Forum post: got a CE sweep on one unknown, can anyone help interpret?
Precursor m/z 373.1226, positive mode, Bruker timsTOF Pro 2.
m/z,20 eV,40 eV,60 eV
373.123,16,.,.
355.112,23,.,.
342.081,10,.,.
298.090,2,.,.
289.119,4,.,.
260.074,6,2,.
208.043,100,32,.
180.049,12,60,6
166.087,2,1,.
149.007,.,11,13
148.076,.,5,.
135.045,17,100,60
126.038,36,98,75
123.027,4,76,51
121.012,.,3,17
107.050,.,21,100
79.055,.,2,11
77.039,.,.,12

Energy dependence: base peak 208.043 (C10H10NO2S+) at low CE -> 107.050 (C7H7O+) at high CE.
Adduct	[M+H]+
Formula	C19H20N2O4S
Smiles	CN(Cc1ccc(C(=O)O)cc1)C(=O)C1CC(=O)N(C)C1c1cccs1
Name	4-({N-methyl-1-[1-methyl-5-oxo-2-(thiophen-2-yl)pyrrolidin-3-yl]formamido}methyl)benzoic acid
